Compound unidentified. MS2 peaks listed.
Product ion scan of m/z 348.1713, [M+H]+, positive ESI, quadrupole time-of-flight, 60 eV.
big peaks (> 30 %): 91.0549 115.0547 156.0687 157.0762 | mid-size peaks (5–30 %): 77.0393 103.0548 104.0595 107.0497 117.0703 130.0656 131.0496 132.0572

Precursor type [M+H]+; M(neutral) = 348.1713 - 1.0073 = 347.1640 Da.
10 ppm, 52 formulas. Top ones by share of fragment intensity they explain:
C18H22FN3O3 -1.4 ppm, 91%
C21H21N3O2 +1.9 ppm, 91%
C11H19F2N9O2 +3.0 ppm, 91%
Tied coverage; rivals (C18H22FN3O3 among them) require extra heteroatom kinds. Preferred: C21H21N3O2, +1.9 ppm, RDBE 13.
Explaining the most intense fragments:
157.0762 C10H9N2+, loss of C11H13NO2
156.0687 C10H8N2+, loss of C11H14NO2
132.0572 C7H6N3+, loss of C14H16O2
130.0656 C9H8N+, loss of C12H14N2O2
115.0547 C9H7+, loss of C12H15N3O2
103.0548 C8H7+, loss of C13H15N3O2
91.0549 C7H7+, loss of C14H15N3O2
Structural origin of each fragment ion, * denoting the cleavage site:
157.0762 *Cc1nccn1-c1ccccc1
156.0687 *Cc1nccn1-c1ccccc1
115.0547 *c1cccc(C2(*)CC2)c1
Best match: 1-(3-methoxyphenyl)-N-[(1-phenyl-1H-imidazol-2-yl)methyl]cyclopropane-1-carboxamide (C21H21N3O2), SMILES COc1cccc(C2(C(=O)NCc3nccn3-c3ccccc3)CC2)c1
